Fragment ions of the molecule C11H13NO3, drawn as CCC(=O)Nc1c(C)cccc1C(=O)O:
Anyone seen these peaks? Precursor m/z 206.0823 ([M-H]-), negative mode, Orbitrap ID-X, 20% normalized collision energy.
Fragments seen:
{MZ 150.0553 INT 100; MZ 106.0657 INT 99; MZ 162.0917 INT 55; MZ 206.0814 INT 34; MZ 55.0184 INT 15; MZ 144.0813 INT 7}
